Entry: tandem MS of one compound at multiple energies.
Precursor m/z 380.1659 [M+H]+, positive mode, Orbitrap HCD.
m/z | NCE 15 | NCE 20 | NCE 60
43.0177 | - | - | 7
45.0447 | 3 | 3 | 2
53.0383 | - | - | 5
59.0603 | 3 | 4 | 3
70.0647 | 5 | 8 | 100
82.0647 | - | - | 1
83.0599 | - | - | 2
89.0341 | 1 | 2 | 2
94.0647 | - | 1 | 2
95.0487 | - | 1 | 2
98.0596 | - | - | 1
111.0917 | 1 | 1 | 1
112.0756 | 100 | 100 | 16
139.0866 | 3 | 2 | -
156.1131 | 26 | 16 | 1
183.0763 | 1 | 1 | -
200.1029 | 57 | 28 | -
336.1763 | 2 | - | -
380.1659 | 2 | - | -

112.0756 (C6H10NO+) rules the low-energy spectrum, and 70.0647 (C4H8N+) rules the high-energy one.
Chemical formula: C14H25N3O9. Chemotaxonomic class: Carbohydrates and carbohydrate conjugates. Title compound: Kasuminl. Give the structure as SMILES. CC1OC(OC2C(O)C(O)C(O)C(O)C2O)C(N)CC1N=C(N)C(=O)O.
